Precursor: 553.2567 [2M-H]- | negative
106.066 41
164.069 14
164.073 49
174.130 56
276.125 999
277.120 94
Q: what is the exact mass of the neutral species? 277.1314
What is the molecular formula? C15H19NO4
Sum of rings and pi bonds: 7
Any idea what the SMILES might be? Cc1ccc(OCC(=O)N2CCC(C)(C(=O)O)C2)cc1
Instrument: Bruker timsTOF Pro 2
CE: 20/40/60 eV combined
Collision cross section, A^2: 225.1
